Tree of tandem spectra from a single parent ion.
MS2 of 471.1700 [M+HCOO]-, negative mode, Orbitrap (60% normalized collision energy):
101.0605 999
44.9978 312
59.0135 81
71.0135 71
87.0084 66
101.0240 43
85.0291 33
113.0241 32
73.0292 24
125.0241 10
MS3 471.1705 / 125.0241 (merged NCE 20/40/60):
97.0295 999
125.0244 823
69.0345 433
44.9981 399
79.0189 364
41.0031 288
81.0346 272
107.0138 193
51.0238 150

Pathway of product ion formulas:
C18H31O14-, minus C12H26O11 gives C6H5O3-
- Proposed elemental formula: C17H30O12
- Structure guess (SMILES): CCC(C)C(=O)OC1C(OC2OC(CO)C(O)C(O)C2O)OC(CO)C(O)C1O
